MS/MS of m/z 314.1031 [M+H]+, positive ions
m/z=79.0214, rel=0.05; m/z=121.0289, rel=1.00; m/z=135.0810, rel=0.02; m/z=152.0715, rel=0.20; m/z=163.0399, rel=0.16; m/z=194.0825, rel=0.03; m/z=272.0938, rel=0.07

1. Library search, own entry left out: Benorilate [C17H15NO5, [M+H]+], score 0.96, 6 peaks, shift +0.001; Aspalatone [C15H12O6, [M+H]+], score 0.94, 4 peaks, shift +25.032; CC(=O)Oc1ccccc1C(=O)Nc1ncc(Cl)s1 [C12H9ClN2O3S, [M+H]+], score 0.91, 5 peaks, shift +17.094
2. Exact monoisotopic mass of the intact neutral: 313.0950
3. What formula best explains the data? C17H15NO5
4. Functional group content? lactone; amide; benzene ring
5. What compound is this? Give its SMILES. CC(=O)Nc1ccc(OC2(C)OC(=O)c3ccccc3O2)cc1
6. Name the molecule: Parcetasal
7. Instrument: Orbitrap ID-X
8. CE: NCE 15%
